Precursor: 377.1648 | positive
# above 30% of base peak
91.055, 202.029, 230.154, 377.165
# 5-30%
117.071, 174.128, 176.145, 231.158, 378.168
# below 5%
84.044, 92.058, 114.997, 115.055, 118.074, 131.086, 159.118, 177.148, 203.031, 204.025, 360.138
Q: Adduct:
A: [M+H]+
Q: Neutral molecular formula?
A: C18H24N4O3S
Q: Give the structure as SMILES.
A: NS(=O)(=O)c1cnn(CCC(=O)N2CCCC2CCc2ccccc2)c1
Q: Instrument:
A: Bruker timsTOF Pro 2
Q: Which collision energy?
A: 20/40/60 eV combined
Q: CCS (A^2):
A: 192.8
